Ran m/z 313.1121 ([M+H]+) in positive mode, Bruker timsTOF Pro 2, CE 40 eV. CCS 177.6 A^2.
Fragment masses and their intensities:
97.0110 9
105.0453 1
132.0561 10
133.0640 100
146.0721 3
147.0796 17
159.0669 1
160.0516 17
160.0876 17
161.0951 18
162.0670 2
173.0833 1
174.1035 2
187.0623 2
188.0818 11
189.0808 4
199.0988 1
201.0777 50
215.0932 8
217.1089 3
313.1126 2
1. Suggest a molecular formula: C16H16N4OS
2. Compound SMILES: c1(C(=O)N(Cc2cccs2)C2CC2)cnc2c(c1)ncn2C
